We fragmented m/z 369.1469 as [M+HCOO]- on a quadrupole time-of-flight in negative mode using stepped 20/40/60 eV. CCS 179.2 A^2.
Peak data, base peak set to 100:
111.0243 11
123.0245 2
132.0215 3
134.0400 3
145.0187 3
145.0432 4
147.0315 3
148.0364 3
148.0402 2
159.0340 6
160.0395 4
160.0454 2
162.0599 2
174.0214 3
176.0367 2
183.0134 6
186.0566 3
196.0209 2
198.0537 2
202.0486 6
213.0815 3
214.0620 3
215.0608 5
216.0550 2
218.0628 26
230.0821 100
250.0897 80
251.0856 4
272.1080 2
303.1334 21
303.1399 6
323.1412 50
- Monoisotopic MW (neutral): 324.1485
- Write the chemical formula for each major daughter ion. 323.1412 C16H20FN2O4-; 250.0897 C13H13FNO3-; 230.0821 C13H12NO3-
- Characteristic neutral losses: CH2O2 (formic acid from the adduct) to 323.1412
- Assigned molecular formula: C16H21FN2O4
- What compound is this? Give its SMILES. C1CCC(O)(CC(=O)NC)CN1C(=O)c1c(F)cccc1OC
